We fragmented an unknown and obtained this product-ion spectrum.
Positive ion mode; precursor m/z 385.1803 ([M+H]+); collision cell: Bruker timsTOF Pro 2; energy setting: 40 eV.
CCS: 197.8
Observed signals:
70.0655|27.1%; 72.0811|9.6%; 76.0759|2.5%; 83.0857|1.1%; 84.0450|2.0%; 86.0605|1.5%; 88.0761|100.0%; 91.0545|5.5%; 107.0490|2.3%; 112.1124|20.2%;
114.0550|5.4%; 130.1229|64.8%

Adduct [M+H]+ -> M = 385.1803 - 1.0073 = 384.1730 Da
Elemental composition C18H28N2O5S (+2.9 ppm, RDBE 6), picked from 89 formulas within 10 ppm.
Which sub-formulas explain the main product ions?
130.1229 C7H16NO+, loss of C11H13NO4S
114.0550 C5H8NO2+, loss of C13H21NO3S
112.1124 C7H14N+, loss of C11H15NO5S
91.0545 C7H7+, loss of C11H22N2O5S; benzyl/tropylium
88.0761 C4H10NO+, loss of C14H19NO4S
72.0811 C4H10N+, loss of C14H19NO5S
70.0655 C4H8N+, loss of C14H21NO5S
It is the C18H28N2O5S compound drawn as N1(C(=O)NCc2ccc(S(=O)(=O)CCOC)cc2)CCC(C)OC(C)C1.
Isomers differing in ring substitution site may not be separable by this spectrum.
